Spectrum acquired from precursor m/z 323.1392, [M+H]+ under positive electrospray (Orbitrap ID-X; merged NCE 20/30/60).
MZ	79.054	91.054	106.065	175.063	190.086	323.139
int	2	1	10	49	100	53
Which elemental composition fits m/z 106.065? C7H8N+. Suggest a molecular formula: C19H18N2O3. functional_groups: amide; methoxy; benzene ring; pyridine. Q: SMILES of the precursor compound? COc1cccc2c(=O)cc(C)n(CC(=O)Nc3ccccc3)c12.
